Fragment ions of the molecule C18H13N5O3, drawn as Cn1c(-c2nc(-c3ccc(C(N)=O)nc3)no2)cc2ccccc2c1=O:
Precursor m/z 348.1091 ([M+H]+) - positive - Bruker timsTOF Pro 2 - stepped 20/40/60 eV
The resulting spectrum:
m/z 89.0395|27% 103.0550|5% 131.0500|18% 143.0372|4% [C7H3N4+] 144.0447|6% [C9H6NO+] 145.0528|6% [C7H5N4+] 158.0609|59% [C10H8NO+] 185.0715|5% 186.0557|18% 206.0719|6% 207.0602|4% 234.0670|22% 260.0734|8% 275.0937|7% [C16H11N4O+] 303.0883|100% [C17H11N4O2+] 321.0988|21% 331.0835|35% [C18H11N4O3+] 348.1098|64% [C18H14N5O3+].
Collision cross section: 189.8
